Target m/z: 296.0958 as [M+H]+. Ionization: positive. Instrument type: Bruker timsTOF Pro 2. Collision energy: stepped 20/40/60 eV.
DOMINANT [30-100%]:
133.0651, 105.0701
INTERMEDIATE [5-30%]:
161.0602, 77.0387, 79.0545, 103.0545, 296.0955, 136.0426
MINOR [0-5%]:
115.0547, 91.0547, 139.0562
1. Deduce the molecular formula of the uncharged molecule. C14H17NO4S
2. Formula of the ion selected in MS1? C14H18NO4S+
3. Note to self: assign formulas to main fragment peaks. 161.0602 C10H9O2+, 133.0651 C9H9O+, 105.0701 C8H9+
4. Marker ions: 91.0547 = benzyl/tropylium, 77.0387 = phenyl
5. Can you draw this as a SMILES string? N1(C(=O)C2COc3ccccc3C2)CCS(=O)(=O)CC1
